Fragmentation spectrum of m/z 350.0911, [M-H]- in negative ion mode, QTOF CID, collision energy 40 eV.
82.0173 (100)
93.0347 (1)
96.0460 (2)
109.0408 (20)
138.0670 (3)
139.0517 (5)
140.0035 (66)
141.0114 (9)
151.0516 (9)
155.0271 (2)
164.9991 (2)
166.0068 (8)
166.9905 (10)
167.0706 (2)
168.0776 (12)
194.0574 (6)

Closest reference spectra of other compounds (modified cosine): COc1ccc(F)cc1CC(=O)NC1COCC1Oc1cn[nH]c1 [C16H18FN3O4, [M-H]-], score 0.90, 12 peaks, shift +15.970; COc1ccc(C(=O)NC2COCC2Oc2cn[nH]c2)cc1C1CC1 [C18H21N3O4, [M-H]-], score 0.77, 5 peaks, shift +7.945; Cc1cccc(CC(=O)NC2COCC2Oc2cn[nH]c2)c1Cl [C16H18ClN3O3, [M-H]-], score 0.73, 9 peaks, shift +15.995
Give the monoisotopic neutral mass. 351.0986
What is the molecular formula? C16H18ClN3O4
Rings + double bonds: 9
Write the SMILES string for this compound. COc1cccc(Cl)c1CC(=O)NC1COCC1Oc1cn[nH]c1
Proper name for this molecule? 2-(2-chloro-6-methoxyphenyl)-N-[(3S,4S)-4-(1H-pyrazol-4-yloxy)oxolan-3-yl]acetamide
